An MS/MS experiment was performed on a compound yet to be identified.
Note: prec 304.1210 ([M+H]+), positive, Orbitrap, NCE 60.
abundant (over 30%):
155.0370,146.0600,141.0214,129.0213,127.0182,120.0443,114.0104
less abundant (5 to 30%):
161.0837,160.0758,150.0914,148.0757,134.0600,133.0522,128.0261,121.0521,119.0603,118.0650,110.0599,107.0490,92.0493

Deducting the [M+H]+ adduct from the precursor gives 304.1210 - 1.0073 = 303.1137 Da.
Got 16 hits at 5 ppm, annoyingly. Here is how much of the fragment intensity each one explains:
C15H18N3O2P +0.2 ppm, 100%
C16H18ClN3O -0.4 ppm, 100%
C12H19FN3O3P -3.6 ppm, 100%
C9H15ClFN9 +4.7 ppm, 87%
Equally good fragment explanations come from C16H18ClN3O and C15H18N3O2P. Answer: C16H18ClN3O, with -0.4 ppm error and RDBE 9.
Explaining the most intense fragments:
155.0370 C7H8ClN2+, loss of C9H11NO
148.0757 C9H10NO+, loss of C7H9ClN2
146.0600 C9H8NO+, loss of C7H11ClN2
141.0214 C6H6ClN2+, loss of C10H13NO
134.0600 C8H8NO+, loss of C8H11ClN2
129.0213 C5H6ClN2+, loss of C11H13NO
120.0443 C7H6NO+, loss of C9H13ClN2
119.0603 C7H7N2+, loss of C9H12ClNO
114.0104 C5H5ClN+, loss of C11H14N2O
The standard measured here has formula C16H18ClN3O and structure COc1ccccc1N1CCN(c2ccncc2Cl)CC1.
